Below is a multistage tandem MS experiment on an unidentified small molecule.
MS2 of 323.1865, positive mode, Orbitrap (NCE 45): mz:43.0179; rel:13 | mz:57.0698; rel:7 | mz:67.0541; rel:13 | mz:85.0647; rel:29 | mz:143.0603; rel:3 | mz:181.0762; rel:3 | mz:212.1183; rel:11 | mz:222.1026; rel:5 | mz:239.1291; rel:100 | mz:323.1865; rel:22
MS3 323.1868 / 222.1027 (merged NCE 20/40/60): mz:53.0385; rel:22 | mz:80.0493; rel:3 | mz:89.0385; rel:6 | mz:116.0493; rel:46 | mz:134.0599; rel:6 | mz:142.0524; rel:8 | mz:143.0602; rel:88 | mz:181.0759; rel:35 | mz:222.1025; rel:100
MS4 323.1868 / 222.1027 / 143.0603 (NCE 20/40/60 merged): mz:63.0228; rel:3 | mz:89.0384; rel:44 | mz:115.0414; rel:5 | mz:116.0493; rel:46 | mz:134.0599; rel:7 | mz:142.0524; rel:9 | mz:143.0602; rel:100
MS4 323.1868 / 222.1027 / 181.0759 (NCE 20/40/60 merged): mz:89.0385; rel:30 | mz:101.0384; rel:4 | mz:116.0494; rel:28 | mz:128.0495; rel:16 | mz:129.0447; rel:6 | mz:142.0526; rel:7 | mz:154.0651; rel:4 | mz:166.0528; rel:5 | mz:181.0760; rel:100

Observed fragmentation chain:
C19H23N4O+, minus C5H11NO gives C14H12N3+, minus C2H3N gives C12H9N2+
Q: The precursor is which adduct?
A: [M+H]+
Q: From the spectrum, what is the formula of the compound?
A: C19H22N4O
Q: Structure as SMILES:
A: Cc1nc2c(-c3ccccc3)cnn2c(NCC2CCCO2)c1C
